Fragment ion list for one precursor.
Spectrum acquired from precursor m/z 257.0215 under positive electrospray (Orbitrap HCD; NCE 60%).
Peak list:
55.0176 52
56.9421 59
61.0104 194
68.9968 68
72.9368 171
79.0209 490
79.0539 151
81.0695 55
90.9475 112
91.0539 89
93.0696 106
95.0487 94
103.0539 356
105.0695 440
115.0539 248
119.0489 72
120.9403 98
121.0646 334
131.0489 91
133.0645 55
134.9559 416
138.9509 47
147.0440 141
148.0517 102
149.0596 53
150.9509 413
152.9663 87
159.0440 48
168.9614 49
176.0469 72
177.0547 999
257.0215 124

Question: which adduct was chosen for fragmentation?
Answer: [M+H]+
Question: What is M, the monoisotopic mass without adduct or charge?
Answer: 256.0137
Question: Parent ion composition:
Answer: C10H10O6P+
Question: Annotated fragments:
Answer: 177.0547 C10H9O3+; 148.0517 C9H8O2+; 147.0440 C9H7O2+; 115.0539 C9H7+; 103.0539 C8H7+
Question: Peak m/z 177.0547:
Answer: C10H9O3+
Question: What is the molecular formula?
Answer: C10H9O6P
Question: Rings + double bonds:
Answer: 7
Question: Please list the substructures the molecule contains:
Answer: phosphate; benzene ring
Question: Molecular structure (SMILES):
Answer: Cc1cc(=O)oc2cc(OP(=O)(O)O)ccc12
Question: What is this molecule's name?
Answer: 4-Methylumbelliferyl phosphate
